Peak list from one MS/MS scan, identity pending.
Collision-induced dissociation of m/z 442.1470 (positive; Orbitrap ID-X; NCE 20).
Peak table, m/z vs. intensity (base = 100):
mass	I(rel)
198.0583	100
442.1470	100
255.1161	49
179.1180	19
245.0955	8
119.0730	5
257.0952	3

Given [M+H]+, one obtains M = 442.1470 - 1.0073 = 441.1397 Da.
Formula: C19H27N3O5S2, +1.2 ppm, RDBE 8 (one of 107 candidates at 5 ppm).
Can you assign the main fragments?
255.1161 C12H19N2O2S+, loss of C7H9NO3S
245.0955 C10H17N2O3S+, loss of C9H11NO2S
198.0583 C9H12NO2S+, loss of C10H16N2O3S
179.1180 C10H15N2O+, loss of C9H13NO4S2
119.0730 C8H9N+, loss of C11H19N2O5S2
The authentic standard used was Dofetilide, C19H27N3O5S2, SMILES CN(CCOc1ccc(NS(C)(=O)=O)cc1)CCc1ccc(NS(C)(=O)=O)cc1.
Identify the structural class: Sulfanilides
